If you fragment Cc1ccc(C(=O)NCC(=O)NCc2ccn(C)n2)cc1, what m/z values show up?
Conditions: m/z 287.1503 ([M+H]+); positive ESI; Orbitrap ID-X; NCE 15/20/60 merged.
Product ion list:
91.0539,197 C7H7+
95.0602,794 C5H7N2+
109.0645,110
112.0869,999 C5H10N3+
119.0490,547 C8H7O+
119.0596,80
148.0758,20 C9H10NO+
176.0708,109 C10H10NO2+
269.1402,72 C15H17N4O+
287.1506,71 C15H19N4O2+
